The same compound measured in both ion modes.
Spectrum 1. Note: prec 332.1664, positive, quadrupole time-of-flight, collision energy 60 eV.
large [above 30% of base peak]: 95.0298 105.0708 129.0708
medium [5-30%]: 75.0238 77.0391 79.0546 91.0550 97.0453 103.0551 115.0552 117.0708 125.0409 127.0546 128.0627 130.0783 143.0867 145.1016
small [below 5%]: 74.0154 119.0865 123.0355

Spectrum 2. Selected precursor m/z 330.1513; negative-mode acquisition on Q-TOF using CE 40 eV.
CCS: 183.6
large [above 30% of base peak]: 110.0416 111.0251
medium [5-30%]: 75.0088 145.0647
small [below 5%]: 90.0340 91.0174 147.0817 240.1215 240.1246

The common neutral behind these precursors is 331.1591 from 332.1664 as [M+H]+, 331.1586 from 330.1513 as [M-H]-.
Formula	C19H22FNO3
Fragments	from the [M+H]+ precursor, 145.1016 C11H13+, 97.0453 C6H6F+, 95.0298 C6H4F+, 79.0546 C6H7+, 77.0391 C6H5+
Smiles	Cc1ccc(CC(CO)CNC(=O)COc2ccc(F)cc2)cc1
Name	2-(4-fluorophenoxy)-N-{3-hydroxy-2-[(4-methylphenyl)methyl]propyl}acetamide
